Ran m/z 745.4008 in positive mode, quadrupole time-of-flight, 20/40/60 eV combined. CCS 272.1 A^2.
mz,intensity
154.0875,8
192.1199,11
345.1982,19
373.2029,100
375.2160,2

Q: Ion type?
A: [2M+H]+
Q: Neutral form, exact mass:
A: 372.1962
Q: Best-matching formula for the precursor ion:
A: C40H51F2N8O4+
Q: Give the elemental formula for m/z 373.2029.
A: C20H26FN4O2+
Q: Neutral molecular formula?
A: C20H25FN4O2
Q: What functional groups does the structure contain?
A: amide, benzene ring, piperidine, aryl fluoride
Q: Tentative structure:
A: c1cc(CC2CCN(C(=O)c3cn(CC4(C)COC4)nn3)CC2)ccc1F
